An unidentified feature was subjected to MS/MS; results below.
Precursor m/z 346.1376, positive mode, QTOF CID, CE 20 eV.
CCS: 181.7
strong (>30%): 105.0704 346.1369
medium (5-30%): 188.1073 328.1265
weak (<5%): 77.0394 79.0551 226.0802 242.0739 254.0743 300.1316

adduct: [M+H]+
formula: C18H17F2N3O2
smiles: Cc1ccc(CN2CCC(NC(=O)c3ncc(F)cc3F)C2=O)cc1
